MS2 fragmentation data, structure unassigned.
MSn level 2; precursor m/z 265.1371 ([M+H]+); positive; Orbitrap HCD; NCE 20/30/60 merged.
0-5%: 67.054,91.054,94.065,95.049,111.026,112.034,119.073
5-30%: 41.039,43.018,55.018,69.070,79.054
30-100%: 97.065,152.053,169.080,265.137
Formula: C14H20N2OS
Smiles: CC1(C)CC1C(=O)NCc1nc2c(s1)CCCC2
